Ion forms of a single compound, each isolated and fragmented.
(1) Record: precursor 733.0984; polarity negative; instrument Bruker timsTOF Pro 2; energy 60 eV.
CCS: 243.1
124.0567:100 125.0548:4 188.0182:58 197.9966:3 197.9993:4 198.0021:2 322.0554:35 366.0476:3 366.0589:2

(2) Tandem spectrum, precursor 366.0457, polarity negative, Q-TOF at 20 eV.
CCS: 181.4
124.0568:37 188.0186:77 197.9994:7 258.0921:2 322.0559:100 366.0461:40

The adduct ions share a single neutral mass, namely 367.0528 from 733.0984 as [2M-H]-; 367.0530 from 366.0457 as [M-H]-.
Formula: C16H14FNO6S
Fragments: from the [2M-H]- precursor, 322.0554 C15H13FNO4S-; 188.0182 C7H7FNO2S-; 124.0567 C7H7FN-
Smiles: Cc1ccc(F)cc1NS(=O)(=O)c1cc2c(c(C(=O)O)c1)OCCO2
Name: 7-[(5-fluoro-2-methylphenyl)sulfamoyl]-2,3-dihydro-1,4-benzodioxine-5-carboxylic acid
